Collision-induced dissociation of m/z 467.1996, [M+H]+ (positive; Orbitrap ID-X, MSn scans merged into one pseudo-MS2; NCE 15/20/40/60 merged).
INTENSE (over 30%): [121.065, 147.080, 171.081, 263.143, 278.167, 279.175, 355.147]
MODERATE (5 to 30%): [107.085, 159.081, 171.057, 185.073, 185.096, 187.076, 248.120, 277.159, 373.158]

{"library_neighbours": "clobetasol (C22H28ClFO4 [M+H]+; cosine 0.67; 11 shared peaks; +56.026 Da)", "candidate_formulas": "C25H32ClFO5 (+0.2 ppm), C20H33Cl2FN4O3 (+2.0 ppm), C26H28ClFN4O (-2.7 ppm), C16H25F3N8O5 (+5.0 ppm); 126 CHNOPSFCl formulas within 5 ppm", "formula": "C25H32ClFO5", "fragments": "355.147 C19H25ClFO3+; 171.081 C12H11O+; 159.081 C11H11O+; 147.080 C10H11O+; 121.065 C8H9O+", "name": "Clobetasol propionate", "smiles": "C1C2C3CCC4=CC(=O)C=CC4(C)C3(F)C(O)CC2(C)C(OC(=O)CC)(C(=O)CCl)C1C"}
